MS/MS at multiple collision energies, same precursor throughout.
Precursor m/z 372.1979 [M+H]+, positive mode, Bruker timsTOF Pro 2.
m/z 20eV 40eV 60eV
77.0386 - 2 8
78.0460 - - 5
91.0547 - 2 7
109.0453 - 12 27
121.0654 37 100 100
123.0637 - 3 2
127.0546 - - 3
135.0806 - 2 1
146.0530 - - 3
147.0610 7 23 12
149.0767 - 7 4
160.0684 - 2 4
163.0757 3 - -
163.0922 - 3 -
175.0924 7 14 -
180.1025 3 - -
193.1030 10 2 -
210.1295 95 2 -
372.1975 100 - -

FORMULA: C22H26FNO3
SMILES: C(=O)(CCc1ccc(OC)cc1)NCC1(c2cccc(F)c2)CCOCC1
